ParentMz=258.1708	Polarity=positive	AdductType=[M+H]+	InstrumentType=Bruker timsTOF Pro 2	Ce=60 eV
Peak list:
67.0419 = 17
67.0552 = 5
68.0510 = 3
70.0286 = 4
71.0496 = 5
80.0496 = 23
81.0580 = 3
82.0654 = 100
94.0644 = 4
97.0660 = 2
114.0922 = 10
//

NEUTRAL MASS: 257.1627
CANDIDATE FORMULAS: C13H23NO4 (+3.2 ppm), C11H20FN5O (-6.5 ppm), C14H24FNS (+8.5 ppm); 5 CHNOPSFCl formulas within 10 ppm
FORMULA: C13H23NO4
RDBE: 3
SMILES: COCC1CC(OC)CN1C(=O)COCC1CC1
NAME: 2-(cyclopropylmethoxy)-1-[(2S,4S)-4-methoxy-2-(methoxymethyl)pyrrolidin-1-yl]ethan-1-one
